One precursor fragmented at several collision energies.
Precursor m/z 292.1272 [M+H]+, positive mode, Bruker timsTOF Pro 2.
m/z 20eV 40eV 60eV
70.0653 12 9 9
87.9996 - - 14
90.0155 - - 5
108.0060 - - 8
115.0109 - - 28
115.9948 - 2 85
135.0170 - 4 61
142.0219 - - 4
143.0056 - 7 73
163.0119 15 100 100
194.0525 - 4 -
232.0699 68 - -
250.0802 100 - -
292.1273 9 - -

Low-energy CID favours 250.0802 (C9H11F3N3O2+), whereas high-energy CID favours 163.0119 (C5H2F3N2O+).
Formula	C12H16F3N3O2
Smiles	CC(C)OC1CC(NC(=O)c2nc[nH]c2C(F)(F)F)C1
